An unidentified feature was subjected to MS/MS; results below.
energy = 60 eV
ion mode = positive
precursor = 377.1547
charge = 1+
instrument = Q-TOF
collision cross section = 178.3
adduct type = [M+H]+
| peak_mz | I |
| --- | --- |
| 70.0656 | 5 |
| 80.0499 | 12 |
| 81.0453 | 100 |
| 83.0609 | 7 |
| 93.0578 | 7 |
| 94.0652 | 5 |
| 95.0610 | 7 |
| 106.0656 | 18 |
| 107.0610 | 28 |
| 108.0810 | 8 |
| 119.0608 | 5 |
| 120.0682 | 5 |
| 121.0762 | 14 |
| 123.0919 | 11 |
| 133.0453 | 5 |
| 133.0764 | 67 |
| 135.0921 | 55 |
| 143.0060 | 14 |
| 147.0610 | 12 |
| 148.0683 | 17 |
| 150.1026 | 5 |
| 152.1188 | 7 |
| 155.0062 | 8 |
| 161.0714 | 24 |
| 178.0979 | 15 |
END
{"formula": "C19H22ClFN4O", "smiles": "O=C(NCC1(c2ccc(F)cc2Cl)CC1)N1CCCC(c2ccn[nH]2)C1"}
